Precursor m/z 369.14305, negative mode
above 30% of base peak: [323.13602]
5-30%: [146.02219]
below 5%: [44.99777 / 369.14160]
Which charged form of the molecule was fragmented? [M+HCOO]-. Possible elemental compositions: C17H19F3N2O (-0.3 ppm), C12H25N2O6P (-0.5 ppm), C11H21FN4O6 (+1.0 ppm), C15H24N4S2 (+1.9 ppm), C12H17FN8O2 (-3.1 ppm); 20 CHNOPSFCl formulas within 5 ppm. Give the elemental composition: C17H19F3N2O. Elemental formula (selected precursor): C18H20F3N2O3-. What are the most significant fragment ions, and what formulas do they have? 146.02219 C6H3F3N-. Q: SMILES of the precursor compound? O=C(Nc1ccc(F)c(F)c1F)NC12CC3CC(CC(C3)C1)C2. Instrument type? Orbitrap ID-X. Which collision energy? NCE 15%.
